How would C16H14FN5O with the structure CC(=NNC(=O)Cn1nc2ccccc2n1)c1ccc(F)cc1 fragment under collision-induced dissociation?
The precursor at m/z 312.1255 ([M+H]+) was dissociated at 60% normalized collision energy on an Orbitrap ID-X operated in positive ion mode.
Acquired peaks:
[42.034,40][C2H4N+] [57.045,68][C2H5N2+] [83.029,46] [109.045,1000][C7H6F+] [110.040,175] [111.048,36] [113.040,101] [120.056,145][C6H6N3+] [121.045,116][C8H6F+] [122.040,177][C7H5FN+] [123.035,167] [124.056,39][C7H7FN+] [132.056,34][C7H6N3+] [136.056,602][C8H7FN+] [137.064,56][C8H8FN+] [148.056,50] [151.067,173][C8H8FN2+] [160.051,65][C8H6N3O+] [165.082,192][C9H10FN2+] [193.077,66][C10H10FN2O+]
